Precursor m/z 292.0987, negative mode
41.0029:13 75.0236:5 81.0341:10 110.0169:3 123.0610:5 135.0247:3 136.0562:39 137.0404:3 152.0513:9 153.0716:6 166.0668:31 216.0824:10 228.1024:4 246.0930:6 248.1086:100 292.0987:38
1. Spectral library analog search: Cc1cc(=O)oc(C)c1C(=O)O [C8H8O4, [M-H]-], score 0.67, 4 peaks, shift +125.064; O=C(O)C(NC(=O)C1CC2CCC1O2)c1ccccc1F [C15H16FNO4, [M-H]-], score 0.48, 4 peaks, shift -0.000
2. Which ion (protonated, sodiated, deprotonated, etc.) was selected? [M-H]-
3. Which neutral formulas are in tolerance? C15H16FNO4 (-1.2 ppm), C10H17ClFN5O2 (+1.7 ppm), C18H15NO3 (+2.7 ppm), C16H17F2NS (+3.4 ppm), C8H16FN7O2S (-3.6 ppm); 16 CHNOPSFCl formulas within 5 ppm
4. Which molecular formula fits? C15H16FNO4
5. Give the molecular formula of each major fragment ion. 248.1086 C14H15FNO2-, 246.0930 C14H13FNO2-, 216.0824 C13H11FNO-, 153.0716 C9H10FO-, 152.0513 C8H7FNO-, 136.0562 C8H7FN-, 123.0610 C8H8F-, 81.0341 C5H5O-
6. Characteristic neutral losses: CO2 (carbon dioxide) to 248.1086, CH2O2 (formic acid (or H2O + CO)) to 246.0930
7. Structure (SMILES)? COc1ccc(C(C)NCc2ccc(C(=O)O)o2)cc1F
8. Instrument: Orbitrap ID-X
9. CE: merged NCE 15/20/60
